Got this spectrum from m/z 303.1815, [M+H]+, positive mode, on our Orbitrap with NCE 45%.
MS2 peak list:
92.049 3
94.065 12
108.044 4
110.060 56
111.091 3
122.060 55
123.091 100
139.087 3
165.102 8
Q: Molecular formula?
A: C16H22N4O2
Q: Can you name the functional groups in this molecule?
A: amide; methoxy; pyridine; pyrazole
Q: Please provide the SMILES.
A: COc1ncccc1CNC(=O)CCc1c(C)nn(C)c1C
Q: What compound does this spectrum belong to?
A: N-[(2-METHOXYPYRIDIN-3-YL)METHYL]-3-(1,3,5-TRIMETHYL-1H-PYRAZOL-4-YL)PROPANAMIDE
